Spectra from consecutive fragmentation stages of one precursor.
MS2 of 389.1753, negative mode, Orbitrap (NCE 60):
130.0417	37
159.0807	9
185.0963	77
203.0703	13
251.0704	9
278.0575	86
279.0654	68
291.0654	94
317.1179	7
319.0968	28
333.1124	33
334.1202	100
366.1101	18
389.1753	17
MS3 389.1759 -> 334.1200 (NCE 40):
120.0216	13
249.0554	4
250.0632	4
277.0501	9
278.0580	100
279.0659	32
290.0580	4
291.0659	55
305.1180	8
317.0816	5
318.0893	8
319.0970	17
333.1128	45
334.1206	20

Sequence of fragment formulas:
C25H25O4- -(C4H7)-> C21H18O4-
How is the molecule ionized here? [M-H]-
Elemental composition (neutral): C25H26O4
npclassifier: Shikimates and Phenylpropanoids > Flavonoids
What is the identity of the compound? Licoflavone B
Top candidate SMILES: CC(C)=CCc1cc(-c2cc(=O)c3cc(CC=C(C)C)c(O)cc3o2)ccc1O
